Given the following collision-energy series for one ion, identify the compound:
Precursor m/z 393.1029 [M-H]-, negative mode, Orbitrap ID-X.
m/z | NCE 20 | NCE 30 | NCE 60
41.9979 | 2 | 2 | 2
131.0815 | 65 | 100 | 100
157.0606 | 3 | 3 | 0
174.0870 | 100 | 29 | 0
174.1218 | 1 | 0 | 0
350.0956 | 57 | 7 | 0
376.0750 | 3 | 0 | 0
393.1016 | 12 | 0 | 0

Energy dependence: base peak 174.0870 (C6H12N3O3-) at low CE -> 131.0815 (C5H11N2O2-) at high CE.
Q: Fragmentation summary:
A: 350.0956 C16H17FN3O3S-, 174.0870 C6H12N3O3-, 131.0815 C5H11N2O2-
Q: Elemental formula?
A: C17H19FN4O4S
Q: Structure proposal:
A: NC(=O)NCCCC(NC(=O)Cc1csc(-c2ccccc2F)n1)C(=O)O
